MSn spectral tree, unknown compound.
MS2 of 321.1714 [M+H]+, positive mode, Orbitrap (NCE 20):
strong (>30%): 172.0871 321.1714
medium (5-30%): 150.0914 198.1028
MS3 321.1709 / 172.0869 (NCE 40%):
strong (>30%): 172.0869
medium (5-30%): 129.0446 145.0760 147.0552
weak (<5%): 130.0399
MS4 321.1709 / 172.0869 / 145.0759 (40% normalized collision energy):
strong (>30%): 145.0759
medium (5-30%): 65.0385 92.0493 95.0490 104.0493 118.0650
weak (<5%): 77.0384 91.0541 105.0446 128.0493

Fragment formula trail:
C19H21N4O+, minus C9H11NO gives C10H10N3+, minus CHN gives C9H9N2+
FORMULA	C19H20N4O
SMILES	COc1ccccc1N1CCN(c2cnc3ccccc3n2)CC1
